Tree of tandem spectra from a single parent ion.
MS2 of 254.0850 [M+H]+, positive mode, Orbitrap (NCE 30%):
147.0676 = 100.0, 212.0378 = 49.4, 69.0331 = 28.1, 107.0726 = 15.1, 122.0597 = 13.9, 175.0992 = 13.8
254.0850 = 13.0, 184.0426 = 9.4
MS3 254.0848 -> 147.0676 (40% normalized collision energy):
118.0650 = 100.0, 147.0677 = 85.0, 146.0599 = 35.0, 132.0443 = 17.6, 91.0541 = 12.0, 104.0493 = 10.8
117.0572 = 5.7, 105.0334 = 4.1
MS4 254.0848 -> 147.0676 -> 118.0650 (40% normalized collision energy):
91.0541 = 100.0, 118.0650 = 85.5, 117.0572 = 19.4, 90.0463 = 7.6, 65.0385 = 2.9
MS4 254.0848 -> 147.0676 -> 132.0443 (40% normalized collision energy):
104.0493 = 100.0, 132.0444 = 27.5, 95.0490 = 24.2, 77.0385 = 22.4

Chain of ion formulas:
C12H16NO3S+ -(C3H7O2S)-> C9H9NO+ -(CHO)-> C8H8N+
C12H16NO3S+ -(C3H7O2S)-> C9H9NO+ -(CH3)-> C8H6NO+
formula: C12H15NO3S
smiles: CN(C(=O)C1CC1)c1ccc(S(C)(=O)=O)cc1
